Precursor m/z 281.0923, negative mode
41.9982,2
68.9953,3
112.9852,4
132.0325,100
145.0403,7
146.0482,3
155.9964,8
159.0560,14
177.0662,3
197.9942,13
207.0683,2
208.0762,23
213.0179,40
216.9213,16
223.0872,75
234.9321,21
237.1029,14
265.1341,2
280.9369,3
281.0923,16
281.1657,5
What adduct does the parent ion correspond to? [M-H]-. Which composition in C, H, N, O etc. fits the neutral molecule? C16H14N2O3. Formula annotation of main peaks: 237.1029 C15H13N2O-; 223.0872 C14H11N2O-; 208.0762 C14H10NO-; 159.0560 C9H7N2O-; 132.0325 C7H4N2O-. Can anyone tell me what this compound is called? bendazac. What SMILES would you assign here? c12ccccc1c(OCC(=O)O)nn2Cc1ccccc1. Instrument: Orbitrap ID-X. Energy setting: stepped or merged NCE 15/20/60.
